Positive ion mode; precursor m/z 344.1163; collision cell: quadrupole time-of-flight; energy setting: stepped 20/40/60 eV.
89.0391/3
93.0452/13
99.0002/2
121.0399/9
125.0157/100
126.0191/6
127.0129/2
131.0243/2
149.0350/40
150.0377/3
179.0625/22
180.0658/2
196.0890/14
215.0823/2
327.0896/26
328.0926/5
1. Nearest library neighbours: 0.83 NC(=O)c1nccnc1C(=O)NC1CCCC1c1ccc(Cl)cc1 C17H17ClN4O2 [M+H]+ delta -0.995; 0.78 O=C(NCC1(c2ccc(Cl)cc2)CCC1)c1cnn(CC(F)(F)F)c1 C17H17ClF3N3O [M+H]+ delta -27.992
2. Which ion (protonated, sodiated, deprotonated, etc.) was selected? [M+H]+
3. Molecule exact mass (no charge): 343.1088
4. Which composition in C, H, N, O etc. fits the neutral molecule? C18H18ClN3O2
5. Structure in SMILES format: NC(=O)c1ncccc1C(=O)NCC1(c2ccc(Cl)cc2)CCC1
